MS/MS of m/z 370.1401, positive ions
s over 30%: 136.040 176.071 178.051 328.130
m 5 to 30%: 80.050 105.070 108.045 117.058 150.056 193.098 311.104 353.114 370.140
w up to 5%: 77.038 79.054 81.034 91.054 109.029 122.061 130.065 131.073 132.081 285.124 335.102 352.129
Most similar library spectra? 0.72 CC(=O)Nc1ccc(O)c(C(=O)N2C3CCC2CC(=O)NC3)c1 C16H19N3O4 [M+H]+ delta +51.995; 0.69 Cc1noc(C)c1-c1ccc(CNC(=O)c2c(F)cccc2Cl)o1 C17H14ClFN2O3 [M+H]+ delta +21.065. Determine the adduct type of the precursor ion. [M+H]+. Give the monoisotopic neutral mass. 369.1325. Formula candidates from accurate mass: C19H19N3O5 (+1.0 ppm), C14H28ClN3O2S2 (+4.5 ppm), C20H20FN3OS (+4.6 ppm), C13H21F2N3O7 (-5.2 ppm), C11H21ClF5N5O (-7.2 ppm); 96 CHNOPSFCl formulas within 10 ppm. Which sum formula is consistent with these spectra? C19H19N3O5. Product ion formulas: 328.130 C17H18N3O4+, 193.098 C10H13N2O2+, 178.051 C9H8NO3+, 176.071 C10H10NO2+, 136.040 C7H6NO2+, 117.058 C8H7N+, 108.045 C6H6NO+, 80.050 C5H6N+. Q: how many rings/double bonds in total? 12. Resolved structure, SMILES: CC(=O)Nc1ccc(O)c(C(=O)NCc2cccc(N3CCOC3=O)c2)c1. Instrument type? Bruker timsTOF Pro 2. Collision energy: stepped 20/40/60 eV. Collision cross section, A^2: 183.6.
